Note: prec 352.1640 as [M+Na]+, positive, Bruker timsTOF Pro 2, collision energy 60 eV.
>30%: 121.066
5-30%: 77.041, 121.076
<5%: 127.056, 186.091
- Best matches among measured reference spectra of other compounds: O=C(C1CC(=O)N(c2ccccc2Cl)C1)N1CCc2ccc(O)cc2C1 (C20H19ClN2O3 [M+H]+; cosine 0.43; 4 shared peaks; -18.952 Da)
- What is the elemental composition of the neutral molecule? C18H23N3O3
- SMILES: COc1ccc(C2CCCCCN2C(=O)Nc2cc(C)on2)cc1
